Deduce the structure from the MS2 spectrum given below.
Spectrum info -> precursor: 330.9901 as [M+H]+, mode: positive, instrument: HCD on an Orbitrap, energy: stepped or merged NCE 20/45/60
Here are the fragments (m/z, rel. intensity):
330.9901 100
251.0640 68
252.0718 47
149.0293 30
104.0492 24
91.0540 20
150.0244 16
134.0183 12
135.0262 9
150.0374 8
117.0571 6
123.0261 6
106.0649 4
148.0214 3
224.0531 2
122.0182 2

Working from [M+H]+: M = 330.9901 - 1.0073 = 329.9828 Da.
Elemental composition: C15H11BrN2S, +0.6 ppm, RDBE 11.
Formulas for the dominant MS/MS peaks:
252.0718 C15H12N2S+, loss of a bromine radical (Br)
251.0640 C15H11N2S+, loss of hydrogen bromide (BrH)
Substructure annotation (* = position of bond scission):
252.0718 *c1ccc(Nc2nc(-c3ccccc3)cs2)cc1
251.0640 *c1ccc(Nc2nc(-c3ccccc3)cs2)cc1
ID: Brc1ccc(Nc2nc(-c3ccccc3)cs2)cc1  FORMULA: C15H11BrN2S
